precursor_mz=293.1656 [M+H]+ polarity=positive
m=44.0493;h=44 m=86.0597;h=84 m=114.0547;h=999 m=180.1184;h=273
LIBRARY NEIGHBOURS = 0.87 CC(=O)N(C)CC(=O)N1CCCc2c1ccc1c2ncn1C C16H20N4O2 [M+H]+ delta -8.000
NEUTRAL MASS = 292.1587
FORMULA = C16H21FN2O2
PRECURSOR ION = C16H22FN2O2+
GROUPS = amide; benzene ring; pyrrolidine; aryl fluoride
SMILES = C1(Cc2cccc(F)c2)CCCN1C(=O)CN(C)C(C)=O
INSTRUMENT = Orbitrap ID-X
COLLISION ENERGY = NCE 15
